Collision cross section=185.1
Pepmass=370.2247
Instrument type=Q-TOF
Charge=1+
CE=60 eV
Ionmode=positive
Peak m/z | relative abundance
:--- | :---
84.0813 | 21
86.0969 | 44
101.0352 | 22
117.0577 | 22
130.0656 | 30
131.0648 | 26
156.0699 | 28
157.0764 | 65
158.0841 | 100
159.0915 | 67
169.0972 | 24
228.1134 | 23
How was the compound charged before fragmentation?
[M+H]+
Identify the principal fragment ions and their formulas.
228.1134 C13H14N3O+, 169.0972 C8H13N2O2+, 159.0915 C10H11N2+, 158.0841 C10H10N2+, 157.0764 C10H9N2+, 156.0699 C10H8N2+, 130.0656 C9H8N+, 86.0969 C5H12N+
What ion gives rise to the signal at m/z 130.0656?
C9H8N+
Which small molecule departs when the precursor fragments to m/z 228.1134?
C7H14N2O
Diagnostic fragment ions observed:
84.0813 = tetrahydropyridinium (piperidine type)
Neutral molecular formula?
C20H27N5O2
What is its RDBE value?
10
Can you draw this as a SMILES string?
O=C(CNC(=O)N1CCN(c2cccc3[nH]ccc23)CC1)N1CCCCC1
